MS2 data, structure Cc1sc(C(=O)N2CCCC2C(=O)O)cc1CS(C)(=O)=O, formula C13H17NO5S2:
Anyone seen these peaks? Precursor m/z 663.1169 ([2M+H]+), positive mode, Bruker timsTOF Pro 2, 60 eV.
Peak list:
strong (>30%): 216.9994 [C8H9O3S2+]
medium (5-30%): 137.0064 [C7H5OS+] 138.0134 [C7H6OS+] 252.0695 [C12H14NO3S+]
